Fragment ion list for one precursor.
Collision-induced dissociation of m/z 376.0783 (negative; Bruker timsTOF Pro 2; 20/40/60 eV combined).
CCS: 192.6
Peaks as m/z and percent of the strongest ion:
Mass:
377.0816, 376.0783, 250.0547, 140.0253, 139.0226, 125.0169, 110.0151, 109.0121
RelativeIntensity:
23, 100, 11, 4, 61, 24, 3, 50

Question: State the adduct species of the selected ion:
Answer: [M-H]-
Question: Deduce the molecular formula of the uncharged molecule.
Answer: C19H20ClNO3S
Question: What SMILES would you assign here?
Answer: O=C(NC1(Cc2ccc(Cl)cc2)CCOC1)c1cc2c(s1)CCOC2
Question: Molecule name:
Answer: N-{3-[(4-chlorophenyl)methyl]oxolan-3-yl}-4H,6H,7H-thieno[3,2-c]pyran-2-carboxamide
